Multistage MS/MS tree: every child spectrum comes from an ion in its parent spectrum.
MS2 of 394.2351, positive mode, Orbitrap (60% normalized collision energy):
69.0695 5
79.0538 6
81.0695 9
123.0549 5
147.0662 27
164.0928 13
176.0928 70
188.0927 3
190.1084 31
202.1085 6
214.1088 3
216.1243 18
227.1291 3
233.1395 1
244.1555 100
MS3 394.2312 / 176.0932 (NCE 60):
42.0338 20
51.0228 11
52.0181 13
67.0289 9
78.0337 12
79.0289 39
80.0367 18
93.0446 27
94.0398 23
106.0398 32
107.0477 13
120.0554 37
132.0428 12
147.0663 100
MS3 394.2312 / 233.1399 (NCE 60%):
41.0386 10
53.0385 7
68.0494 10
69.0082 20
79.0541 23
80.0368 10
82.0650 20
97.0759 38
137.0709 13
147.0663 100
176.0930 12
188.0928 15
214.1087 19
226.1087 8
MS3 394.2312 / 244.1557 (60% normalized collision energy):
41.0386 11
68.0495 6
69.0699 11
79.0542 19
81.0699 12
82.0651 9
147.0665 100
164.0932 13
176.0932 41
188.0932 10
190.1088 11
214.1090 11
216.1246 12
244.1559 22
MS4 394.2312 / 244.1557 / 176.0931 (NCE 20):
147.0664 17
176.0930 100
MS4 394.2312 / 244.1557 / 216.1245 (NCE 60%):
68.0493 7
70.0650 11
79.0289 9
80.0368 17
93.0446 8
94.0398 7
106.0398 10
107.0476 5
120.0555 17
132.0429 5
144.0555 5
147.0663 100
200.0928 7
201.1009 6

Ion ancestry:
C21H28N7O+, minus C13H18N2O gives C8H10N5+
C21H28N7O+, minus C8H10N2O gives C13H18N5+, minus C5H8 gives C8H10N5+
C21H28N7O+, minus C8H10N2O gives C13H18N5+, minus C2H4 gives C11H14N5+
- Fragmented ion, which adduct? [M+H]+
- Provide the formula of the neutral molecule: C21H27N7O
- Best-matching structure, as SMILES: Cc1nc(N2CCC(COc3cc(C4CCC4)ncn3)CC2)c2cnn(C)c2n1
